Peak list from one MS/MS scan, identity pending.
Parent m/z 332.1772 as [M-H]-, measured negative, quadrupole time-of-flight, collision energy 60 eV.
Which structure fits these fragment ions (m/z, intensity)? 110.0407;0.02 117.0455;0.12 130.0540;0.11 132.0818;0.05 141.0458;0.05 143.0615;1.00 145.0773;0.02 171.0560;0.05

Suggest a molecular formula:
C21H23N3O
Putative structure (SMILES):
O=C(CCc1nc2ccccc2[nH]1)NCC1(c2ccccc2)CCC1
